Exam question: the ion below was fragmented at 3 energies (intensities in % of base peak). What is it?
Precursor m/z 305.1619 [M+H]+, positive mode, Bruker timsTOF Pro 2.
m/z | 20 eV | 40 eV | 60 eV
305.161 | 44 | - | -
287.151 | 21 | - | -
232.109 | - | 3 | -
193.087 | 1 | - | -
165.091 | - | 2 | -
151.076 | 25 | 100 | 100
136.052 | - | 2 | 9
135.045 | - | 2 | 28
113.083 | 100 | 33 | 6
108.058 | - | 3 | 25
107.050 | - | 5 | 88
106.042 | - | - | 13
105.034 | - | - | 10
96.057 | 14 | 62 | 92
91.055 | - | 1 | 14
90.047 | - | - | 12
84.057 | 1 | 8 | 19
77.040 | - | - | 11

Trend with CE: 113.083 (C4H9N4+) dominant early, 151.076 (C9H11O2+) dominant late.
For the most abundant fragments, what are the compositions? 287.151 C15H19N4O2+; 151.076 C9H11O2+; 135.045 C8H7O2+; 113.083 C4H9N4+; 107.050 C7H7O+; 105.034 C7H5O+; 96.057 C4H6N3+; 91.055 C7H7+
Which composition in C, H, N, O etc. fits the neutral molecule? C15H20N4O3
Structure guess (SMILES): COc1ccc(CCC(=O)NCc2n[nH]c(C)n2)cc1OC
